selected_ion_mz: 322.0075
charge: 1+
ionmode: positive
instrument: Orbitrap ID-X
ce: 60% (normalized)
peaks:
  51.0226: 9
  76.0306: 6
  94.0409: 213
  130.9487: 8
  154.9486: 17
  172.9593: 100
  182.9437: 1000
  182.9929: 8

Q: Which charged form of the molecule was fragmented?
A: [M+H]+
Q: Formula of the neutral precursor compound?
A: C14H12BrNO3
Q: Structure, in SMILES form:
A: Cc1cc(OC(=O)c2ccccc2Br)cc(=O)n1C
